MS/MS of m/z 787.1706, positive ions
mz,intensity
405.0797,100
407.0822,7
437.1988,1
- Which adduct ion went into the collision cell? [2M+Na]+
- Theoretical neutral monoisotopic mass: 382.0900
- Identify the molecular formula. C19H15FN4O2S
- rdbe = 14
- Instrument: Bruker timsTOF Pro 2
- Collision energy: 40 eV
- Collision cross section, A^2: 262.6
